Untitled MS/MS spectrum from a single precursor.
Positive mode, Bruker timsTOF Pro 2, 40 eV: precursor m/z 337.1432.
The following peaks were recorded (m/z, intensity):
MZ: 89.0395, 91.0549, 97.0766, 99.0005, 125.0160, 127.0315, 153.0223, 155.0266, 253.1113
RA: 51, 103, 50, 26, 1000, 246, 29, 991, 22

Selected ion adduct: [M+H]+
Composition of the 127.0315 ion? C7H8Cl+
Loss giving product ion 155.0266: C8H14N4O
Hallmark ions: 125.0160 = chlorobenzyl, 91.0549 = benzyl/tropylium
What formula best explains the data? C16H21ClN4O2
Detected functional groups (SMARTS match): methoxy; tertiary amine; benzene ring; piperazine; aryl chloride
Write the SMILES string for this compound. c1(Cl)cccc(OC)c1CN1CCN(Cc2noc(C)n2)CC1
